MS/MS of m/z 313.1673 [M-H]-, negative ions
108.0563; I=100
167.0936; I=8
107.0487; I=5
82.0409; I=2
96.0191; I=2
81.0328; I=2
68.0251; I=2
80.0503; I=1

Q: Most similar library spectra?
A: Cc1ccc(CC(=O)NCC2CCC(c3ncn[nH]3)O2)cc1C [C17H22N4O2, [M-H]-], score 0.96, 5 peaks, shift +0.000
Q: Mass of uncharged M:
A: 314.1743
Q: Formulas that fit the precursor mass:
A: C9H24ClFN8O (0.0 ppm), C17H22N4O2 (+1.0 ppm), C16H26O6 (+5.2 ppm); 29 CHNOPSFCl formulas within 10 ppm
Q: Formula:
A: C17H22N4O2
Q: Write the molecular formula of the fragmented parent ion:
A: C17H21N4O2-
Q: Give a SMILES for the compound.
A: Cc1ccc(C)c(CC(=O)NCC2CCC(c3ncn[nH]3)O2)c1
Q: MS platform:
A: Bruker timsTOF Pro 2
Q: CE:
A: 60 eV
Q: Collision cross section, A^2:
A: 174.8
